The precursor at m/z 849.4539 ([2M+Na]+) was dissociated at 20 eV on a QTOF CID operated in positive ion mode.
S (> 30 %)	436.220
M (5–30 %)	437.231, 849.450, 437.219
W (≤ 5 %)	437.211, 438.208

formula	C23H31N3O4
fragments	436.220 C23H31N3NaO4+
